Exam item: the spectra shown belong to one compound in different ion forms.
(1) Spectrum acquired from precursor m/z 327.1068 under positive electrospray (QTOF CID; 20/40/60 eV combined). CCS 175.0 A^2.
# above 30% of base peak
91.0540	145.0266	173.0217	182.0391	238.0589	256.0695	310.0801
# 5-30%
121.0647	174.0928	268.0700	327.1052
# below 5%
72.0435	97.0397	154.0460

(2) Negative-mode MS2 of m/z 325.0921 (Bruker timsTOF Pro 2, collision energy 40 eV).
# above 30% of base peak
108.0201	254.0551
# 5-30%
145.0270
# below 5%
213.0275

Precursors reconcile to 326.0995 from 327.1068 as [M+H]+, 326.0994 from 325.0921 as [M-H]-.
formula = C14H13F3N4O2
fragments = from the [M+H]+ precursor, 310.0801 C14H11F3N3O2+, 256.0695 C11H9F3N3O+, 238.0589 C11H7F3N3+, 173.0217 C8H4F3O+, 145.0266 C7H4F3+
smiles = NC(=O)CCn1ccc(NC(=O)c2ccc(C(F)(F)F)cc2)n1
